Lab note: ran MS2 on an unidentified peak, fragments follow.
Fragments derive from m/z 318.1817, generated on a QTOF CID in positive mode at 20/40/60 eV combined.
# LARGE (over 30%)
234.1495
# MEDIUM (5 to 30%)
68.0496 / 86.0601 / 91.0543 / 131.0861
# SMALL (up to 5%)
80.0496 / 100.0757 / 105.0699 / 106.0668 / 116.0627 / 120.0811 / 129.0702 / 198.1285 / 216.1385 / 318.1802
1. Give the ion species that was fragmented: [M+H]+
2. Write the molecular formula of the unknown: C17H23N3O3
3. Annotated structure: C(CC(O)CN1CC(O)CC1c1nc(C)no1)c1ccccc1
4. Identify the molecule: (3R,5R)-1-(2-hydroxy-4-phenylbutyl)-5-(3-methyl-1,2,4-oxadiazol-5-yl)pyrrolidin-3-ol
